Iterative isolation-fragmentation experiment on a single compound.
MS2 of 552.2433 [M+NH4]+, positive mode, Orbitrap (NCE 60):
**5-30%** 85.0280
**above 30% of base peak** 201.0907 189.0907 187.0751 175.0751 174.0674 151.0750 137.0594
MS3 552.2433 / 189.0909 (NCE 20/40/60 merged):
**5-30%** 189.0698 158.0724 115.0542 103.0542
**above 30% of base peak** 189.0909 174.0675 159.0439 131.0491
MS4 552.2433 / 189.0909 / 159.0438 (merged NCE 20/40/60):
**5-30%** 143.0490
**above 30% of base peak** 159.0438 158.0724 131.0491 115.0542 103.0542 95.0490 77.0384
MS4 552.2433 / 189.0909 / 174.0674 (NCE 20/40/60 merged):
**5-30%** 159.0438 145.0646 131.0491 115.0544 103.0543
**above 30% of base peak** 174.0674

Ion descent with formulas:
C27H38NO11+, minus C15H25NO9 gives C12H13O2+, minus C2H6 gives C10H7O2+
C27H38NO11+, minus C15H25NO9 gives C12H13O2+, minus CH3 gives C11H10O2+
1. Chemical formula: C27H34O11
2. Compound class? Lignans, neolignans and related compounds / Lignan glycosides
3. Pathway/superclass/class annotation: Shikimates and Phenylpropanoids / Lignans
4. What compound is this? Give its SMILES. COc1ccc(C2OCC3C(c4ccc(OC5OC(CO)C(O)C(O)C5O)c(OC)c4)OCC23)cc1OC
5. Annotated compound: Phillyrin
